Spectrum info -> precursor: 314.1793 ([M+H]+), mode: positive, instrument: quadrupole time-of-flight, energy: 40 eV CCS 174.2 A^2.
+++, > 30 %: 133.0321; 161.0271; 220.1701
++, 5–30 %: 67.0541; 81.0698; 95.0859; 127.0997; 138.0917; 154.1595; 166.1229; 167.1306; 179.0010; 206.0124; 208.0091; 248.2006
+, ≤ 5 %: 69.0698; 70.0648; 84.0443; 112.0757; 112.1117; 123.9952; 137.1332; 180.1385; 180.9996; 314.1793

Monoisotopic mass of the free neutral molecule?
313.1712
Precursor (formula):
C16H28NO3S+
Formula:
C16H27NO3S
Degree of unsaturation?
4
Functional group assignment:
amide, pyrrolidine
Elucidated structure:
O=C(CC1CCS(=O)(=O)C1)N1CCCC1C1CCCCC1
